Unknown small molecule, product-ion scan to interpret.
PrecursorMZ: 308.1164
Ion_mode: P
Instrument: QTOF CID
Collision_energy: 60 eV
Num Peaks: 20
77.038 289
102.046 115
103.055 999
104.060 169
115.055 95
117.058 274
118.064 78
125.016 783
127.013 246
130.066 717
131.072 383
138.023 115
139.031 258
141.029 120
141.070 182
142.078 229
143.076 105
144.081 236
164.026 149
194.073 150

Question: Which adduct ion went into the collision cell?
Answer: [M+H]+
Question: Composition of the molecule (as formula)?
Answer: C15H18ClN3O2
Question: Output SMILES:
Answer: Cc1nnc(CN2CC(c3cccc(Cl)c3)OCC2C)o1
